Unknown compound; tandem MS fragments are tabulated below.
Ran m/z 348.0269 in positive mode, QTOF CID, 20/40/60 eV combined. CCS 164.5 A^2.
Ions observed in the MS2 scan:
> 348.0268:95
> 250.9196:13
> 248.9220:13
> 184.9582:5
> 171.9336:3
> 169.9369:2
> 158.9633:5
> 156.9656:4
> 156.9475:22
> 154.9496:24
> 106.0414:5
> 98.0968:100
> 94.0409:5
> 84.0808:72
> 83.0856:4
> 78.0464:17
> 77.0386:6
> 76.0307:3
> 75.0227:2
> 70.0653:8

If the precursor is [M+H]+, then M = 348.0269 - 1.0073 = 347.0196 Da.
The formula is C13H18BrNO3S (+1.6 ppm, RDBE 5).
Interpretation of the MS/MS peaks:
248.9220 C7H6BrO3S+, loss of C6H13N
154.9496 C6H4Br+, loss of C7H15NO3S
98.0968 C6H12N+, loss of C7H7BrO3S
84.0808 C5H10N+, loss of C8H9BrO3S; tetrahydropyridinium (piperidine type)
78.0464 C6H6+, loss of C7H13BrNO3S
Parts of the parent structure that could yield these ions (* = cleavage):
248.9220 *S(=O)(=O)c1cc(Br)ccc1OC
154.9496 *c1ccc(Br)cc1*
98.0968 *N1CCCC(C)C1
84.0808 *C1CCCN(*)C1
The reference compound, COc1ccc(Br)cc1S(=O)(=O)N1CCCC(C)C1, has the formula C13H18BrNO3S.
